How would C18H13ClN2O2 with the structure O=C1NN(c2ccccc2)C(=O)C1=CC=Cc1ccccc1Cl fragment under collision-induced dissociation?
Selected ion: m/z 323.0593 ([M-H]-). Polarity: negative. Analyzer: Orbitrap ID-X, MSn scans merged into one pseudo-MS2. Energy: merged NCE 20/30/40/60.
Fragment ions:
323.0579 (100) C18H12ClN2O2-
189.0116 (5) C11H6ClO-
179.0265 (30)
178.9921 (4)
176.0268 (30) C10H7ClN-
174.0113 (6) C10H5ClN-
161.0160 (2) C10H6Cl-
140.0500 (5) C10H6N-
133.0404 (6) C7H5N2O-
92.0501 (7) C6H6N-
41.9981 (10) CNO-
